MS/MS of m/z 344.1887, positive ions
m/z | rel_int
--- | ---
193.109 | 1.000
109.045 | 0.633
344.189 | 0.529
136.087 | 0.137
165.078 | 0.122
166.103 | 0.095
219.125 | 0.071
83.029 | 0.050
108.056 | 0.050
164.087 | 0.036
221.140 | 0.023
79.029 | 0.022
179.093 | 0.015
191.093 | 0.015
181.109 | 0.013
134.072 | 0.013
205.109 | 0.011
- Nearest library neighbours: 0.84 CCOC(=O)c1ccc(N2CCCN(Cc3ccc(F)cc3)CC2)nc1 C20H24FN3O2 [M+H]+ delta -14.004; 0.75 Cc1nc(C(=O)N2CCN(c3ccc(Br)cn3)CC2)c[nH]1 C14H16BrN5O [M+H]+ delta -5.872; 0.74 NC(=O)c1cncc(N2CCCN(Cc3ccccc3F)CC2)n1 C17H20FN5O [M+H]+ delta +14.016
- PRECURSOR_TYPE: [M+H]+
- From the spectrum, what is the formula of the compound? C18H22FN5O
- Assign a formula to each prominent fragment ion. 219.125 C11H15N4O+, 193.109 C9H13N4O+, 166.103 C10H13FN+, 165.078 C7H9N4O+, 164.087 C10H11FN+, 136.087 C7H10N3+, 109.045 C7H6F+, 108.056 C5H6N3+
- Index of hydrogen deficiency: 10
- Canonical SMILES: N1(c2ccc(C(=O)NC)nn2)CCCN(Cc2ccccc2F)CC1
- Name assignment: 6-{4-[(2-fluorophenyl)methyl]-1,4-diazepan-1-yl}-N-methylpyridazine-3-carboxamide
- MS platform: Bruker timsTOF Pro 2
- CE: 20/40/60 eV combined
- CCS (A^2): 178.0
